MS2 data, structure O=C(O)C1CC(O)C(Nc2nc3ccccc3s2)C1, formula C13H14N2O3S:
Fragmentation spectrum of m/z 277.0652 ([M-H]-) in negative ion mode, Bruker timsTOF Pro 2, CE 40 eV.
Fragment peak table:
124.0221   3
134.0068   10 (C7H4NS-)
148.0104   44 (C7H4N2S-)
149.0178   100 (C7H5N2S-)
233.0755   3 (C12H13N2OS-)
